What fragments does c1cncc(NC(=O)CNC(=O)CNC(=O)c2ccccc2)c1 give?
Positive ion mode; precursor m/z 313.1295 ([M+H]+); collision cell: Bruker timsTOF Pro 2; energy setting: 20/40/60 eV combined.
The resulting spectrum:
peak_mz	Relative	Annotation
77.039	43	C6H5+
95.061	31	C5H7N2+
105.034	100	C7H5O+
107.061	12	C6H7N2+
134.060	12	C8H8NO+
152.082	55	C7H10N3O+
162.056	24	C9H8NO2+
313.130	17	C16H17N4O3+
